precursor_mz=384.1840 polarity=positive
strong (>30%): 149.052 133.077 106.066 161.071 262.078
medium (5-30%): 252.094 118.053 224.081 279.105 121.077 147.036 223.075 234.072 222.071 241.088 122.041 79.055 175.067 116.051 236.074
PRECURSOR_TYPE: [M+H]+
Formulas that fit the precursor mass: C20H22FN5O2 (+2.5 ppm), C12H23F6N5O2 (+2.9 ppm), C17H26ClF4N3 (+4.1 ppm), C23H29NS2 (+6.7 ppm), C18H30N3O2PS (-7.6 ppm); 64 CHNOPSFCl formulas within 10 ppm
Q: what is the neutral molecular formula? C20H22FN5O2
Structural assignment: N#Cc1c(F)cccc1N1CCCC(c2n[nH]cc2C(=O)N2CCOCC2)C1
Instrument: Bruker timsTOF Pro 2
CE: 60 eV
Collision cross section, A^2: 186.5
